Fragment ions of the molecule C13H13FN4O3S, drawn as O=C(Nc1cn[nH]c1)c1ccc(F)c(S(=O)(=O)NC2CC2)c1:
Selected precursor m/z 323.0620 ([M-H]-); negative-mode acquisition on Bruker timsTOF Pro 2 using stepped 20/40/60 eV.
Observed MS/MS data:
108.021 11
130.067 5
176.050 3
193.020 31
202.043 9
203.050 5
204.058 6
219.021 7
232.089 7
249.034 4
275.047 4
303.056 100
